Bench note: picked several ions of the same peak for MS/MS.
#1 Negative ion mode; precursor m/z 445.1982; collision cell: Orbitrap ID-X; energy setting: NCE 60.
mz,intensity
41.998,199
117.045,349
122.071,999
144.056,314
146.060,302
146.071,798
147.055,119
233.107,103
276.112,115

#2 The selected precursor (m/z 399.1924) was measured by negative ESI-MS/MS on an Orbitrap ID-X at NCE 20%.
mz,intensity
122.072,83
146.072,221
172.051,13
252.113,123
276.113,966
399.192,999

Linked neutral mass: 400.2000 from 445.1982 as [M+HCOO]-; 400.1997 from 399.1924 as [M-H]-
FORMULA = C23H24N6O
FRAGMENTS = from the [M-H]- precursor, 276.113 C17H14N3O-, 252.113 C15H14N3O-, 146.072 C8H8N3-, 122.072 C6H8N3-
SMILES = Cc1cc(C)nc(NC(Cc2ccccc2)C(=O)NCc2nc3ccccc3[nH]2)n1
